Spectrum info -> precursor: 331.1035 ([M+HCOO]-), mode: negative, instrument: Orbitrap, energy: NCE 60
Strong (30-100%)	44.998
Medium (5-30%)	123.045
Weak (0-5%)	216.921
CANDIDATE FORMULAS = C13H18O7 (+0.2 ppm), C10H18F3N2O2P (-1.8 ppm), C10H10N10O (+4.9 ppm), C14H19FO3S (+4.9 ppm); 19 CHNOPSFCl formulas within 5 ppm
FORMULA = C13H18O7
CLASS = Organooxygen compounds / Carbohydrates and carbohydrate conjugates
SMILES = OCc1ccc(OC2OC(CO)C(O)C(O)C2O)cc1
NAME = Gastrodin
REPORTED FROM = Gastrodia elata, Gymnadenia conopsea, Anoectochilus formosanus, Anoectochilus koshunensis
